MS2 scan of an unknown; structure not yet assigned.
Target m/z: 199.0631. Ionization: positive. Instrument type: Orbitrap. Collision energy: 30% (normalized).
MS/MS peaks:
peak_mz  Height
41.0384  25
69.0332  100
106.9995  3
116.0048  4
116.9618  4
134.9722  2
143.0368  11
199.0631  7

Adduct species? [M+H-H2O]+
Neutral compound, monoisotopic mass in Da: 216.0666
Precursor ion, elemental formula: C9H12ClN2O+
What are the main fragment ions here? 143.0368 C6H8ClN2+, 69.0332 C4H5O+, 41.0384 C3H5+
Assign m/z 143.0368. C6H8ClN2+
What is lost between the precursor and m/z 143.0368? C3H4O
Empirical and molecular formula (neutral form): C9H13ClN2O2
Calc. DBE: 4
Identify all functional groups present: carboxylic acid; pyrazole; aryl chloride
Resolved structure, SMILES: Cc1nn(CC(C)C(=O)O)c(C)c1Cl
